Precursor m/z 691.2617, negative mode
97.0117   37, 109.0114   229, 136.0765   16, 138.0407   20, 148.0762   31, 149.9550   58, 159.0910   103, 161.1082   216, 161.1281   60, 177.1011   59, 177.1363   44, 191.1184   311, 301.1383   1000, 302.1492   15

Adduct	[2M-H]-
Formula	C18H22N2O3S
Fragments	301.1383 C17H21N2OS-; 191.1184 C11H15N2O-; 109.0114 C6H5S-
Smiles	COc1ccccc1N1CCN(Cc2cc(C(=O)O)sc2C)CC1
Instrument	Bruker timsTOF Pro 2
Collision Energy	60 eV
Ccs	260.8
